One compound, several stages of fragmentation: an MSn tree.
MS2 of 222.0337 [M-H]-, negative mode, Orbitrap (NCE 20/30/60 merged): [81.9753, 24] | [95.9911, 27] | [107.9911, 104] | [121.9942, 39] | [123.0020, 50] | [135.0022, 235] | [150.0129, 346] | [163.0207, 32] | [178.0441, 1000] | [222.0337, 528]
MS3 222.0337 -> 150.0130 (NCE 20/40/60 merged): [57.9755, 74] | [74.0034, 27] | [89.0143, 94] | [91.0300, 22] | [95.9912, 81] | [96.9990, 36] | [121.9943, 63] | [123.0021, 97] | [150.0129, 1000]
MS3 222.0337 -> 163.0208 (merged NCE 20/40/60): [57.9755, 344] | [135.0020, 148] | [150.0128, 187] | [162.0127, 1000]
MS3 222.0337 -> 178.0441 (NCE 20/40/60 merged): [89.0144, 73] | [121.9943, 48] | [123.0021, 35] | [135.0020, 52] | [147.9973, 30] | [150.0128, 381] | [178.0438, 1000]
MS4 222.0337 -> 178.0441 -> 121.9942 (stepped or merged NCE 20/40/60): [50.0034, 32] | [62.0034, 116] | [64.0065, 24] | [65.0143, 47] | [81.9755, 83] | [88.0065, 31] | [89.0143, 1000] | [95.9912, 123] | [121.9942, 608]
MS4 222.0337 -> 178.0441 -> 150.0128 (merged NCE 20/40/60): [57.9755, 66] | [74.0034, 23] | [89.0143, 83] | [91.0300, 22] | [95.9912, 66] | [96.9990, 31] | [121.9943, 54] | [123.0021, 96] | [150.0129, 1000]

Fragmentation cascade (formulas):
C9H8N3O2S- -(C3H4O2)-> C6H4N3S-
C9H8N3O2S- -(C2H3O2)-> C7H5N3S-
C9H8N3O2S- -(CO2)-> C8H8N3S- -(C2H4)-> C6H4N3S-
- Based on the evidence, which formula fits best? C9H9N3O2S
- Molecular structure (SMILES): CC(Nc1ncnc2sccc12)C(=O)O
